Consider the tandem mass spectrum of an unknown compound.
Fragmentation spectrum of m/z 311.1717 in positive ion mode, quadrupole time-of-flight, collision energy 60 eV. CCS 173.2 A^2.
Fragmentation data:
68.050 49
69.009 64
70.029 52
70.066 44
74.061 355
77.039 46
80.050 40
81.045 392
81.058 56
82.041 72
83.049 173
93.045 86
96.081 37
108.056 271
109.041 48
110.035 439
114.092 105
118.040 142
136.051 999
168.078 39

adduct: [M+H]+
formula: C14H22N4O4
smiles: COCCn1ccc(NC(=O)N2CCOC3(CCOC3)C2)n1
